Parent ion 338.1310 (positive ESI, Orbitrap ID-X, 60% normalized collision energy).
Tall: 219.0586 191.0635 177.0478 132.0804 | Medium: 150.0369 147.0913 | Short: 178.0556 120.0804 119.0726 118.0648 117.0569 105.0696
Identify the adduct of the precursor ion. [M+H]+. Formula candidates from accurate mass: C12H16FN9S (+1.1 ppm), C11H23N5O3S2 (-1.5 ppm), C11H18ClF2N7O (+2.3 ppm), C19H19N3OS (-3.4 ppm); 30 CHNOPSFCl formulas within 5 ppm. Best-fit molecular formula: C19H19N3OS. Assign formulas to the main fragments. 219.0586 C11H11N2OS+; 191.0635 C10H11N2S+; 177.0478 C9H9N2S+; 147.0913 C9H11N2+; 132.0804 C9H10N+. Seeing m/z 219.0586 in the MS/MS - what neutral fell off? C8H9N. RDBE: 12. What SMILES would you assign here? Cc1cc2nc(SCC(=O)N3CCc4ccccc43)[nH]c2cc1C.
